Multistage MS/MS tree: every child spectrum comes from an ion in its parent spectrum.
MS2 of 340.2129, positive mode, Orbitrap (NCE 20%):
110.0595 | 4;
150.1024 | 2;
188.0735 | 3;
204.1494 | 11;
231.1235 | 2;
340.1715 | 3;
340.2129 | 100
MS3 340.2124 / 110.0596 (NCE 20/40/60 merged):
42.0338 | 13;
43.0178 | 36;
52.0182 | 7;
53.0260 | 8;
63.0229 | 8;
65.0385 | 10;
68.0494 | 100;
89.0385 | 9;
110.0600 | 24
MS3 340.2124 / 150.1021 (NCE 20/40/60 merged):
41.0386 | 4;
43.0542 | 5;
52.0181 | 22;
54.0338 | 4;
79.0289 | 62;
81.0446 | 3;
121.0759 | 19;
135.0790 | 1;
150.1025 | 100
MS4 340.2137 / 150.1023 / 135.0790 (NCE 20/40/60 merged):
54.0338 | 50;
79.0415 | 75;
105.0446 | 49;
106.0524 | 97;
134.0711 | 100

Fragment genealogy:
C19H26N5O+, minus C11H14N2O gives C8H12N3+, minus CH3 gives C7H9N3+
Q: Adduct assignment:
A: [M+H]+
Q: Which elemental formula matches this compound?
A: C19H25N5O
Q: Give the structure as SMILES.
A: CC(C)c1nccc(N2CCC(COc3ccc(C4CC4)nn3)C2)n1
